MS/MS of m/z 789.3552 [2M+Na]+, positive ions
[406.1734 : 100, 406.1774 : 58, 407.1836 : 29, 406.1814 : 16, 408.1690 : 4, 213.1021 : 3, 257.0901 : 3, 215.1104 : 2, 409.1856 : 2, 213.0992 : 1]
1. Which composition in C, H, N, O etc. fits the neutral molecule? C21H25N3O4
2. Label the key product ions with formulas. 406.1734 C21H25N3NaO4+
3. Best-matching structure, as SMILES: CCN(CC(=O)Nc1ccc2c(c1)OCCO2)CC(=O)N(C)c1ccccc1
4. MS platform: Bruker timsTOF Pro 2
5. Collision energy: 60 eV
6. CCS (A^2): 283.2
